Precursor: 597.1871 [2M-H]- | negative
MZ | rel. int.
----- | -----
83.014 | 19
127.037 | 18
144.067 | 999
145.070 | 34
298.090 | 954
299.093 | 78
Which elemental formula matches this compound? C14H15F2NO4
SMILES: O=C(O)CC1COCCN1C(=O)Cc1ccc(F)c(F)c1
Which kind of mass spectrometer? Bruker timsTOF Pro 2
Collision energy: stepped 20/40/60 eV
Collision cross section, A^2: 231.2
